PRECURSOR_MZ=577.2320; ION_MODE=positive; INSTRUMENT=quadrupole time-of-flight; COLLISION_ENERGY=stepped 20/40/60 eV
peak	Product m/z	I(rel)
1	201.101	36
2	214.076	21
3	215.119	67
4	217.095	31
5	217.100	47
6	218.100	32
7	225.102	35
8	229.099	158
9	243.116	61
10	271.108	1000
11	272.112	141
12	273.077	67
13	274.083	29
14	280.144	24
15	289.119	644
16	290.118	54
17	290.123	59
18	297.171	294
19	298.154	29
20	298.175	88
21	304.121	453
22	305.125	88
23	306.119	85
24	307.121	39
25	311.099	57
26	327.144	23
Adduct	[2M+H]+
Formula	C15H16N2O4
Name	2-{[3-(2-oxopyrrolidin-1-yl)phenyl]carbamoyl}cyclopropane-1-carboxylic acid
Smiles	O=C(O)C1CC1C(=O)Nc1cccc(N2CCCC2=O)c1
